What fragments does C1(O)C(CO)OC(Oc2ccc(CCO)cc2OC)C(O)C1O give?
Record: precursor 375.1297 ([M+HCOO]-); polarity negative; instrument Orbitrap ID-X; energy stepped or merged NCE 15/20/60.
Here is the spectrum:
{(44.9978;1000) "CHO2-"; (108.0212;27) "C6H4O2-"; (152.0114;22); (152.0474;70) "C8H8O3-"; (161.0450;44) "C6H9O5-"; (167.0346;62); (167.0709;87) "C9H11O3-"; (375.1274;103)}
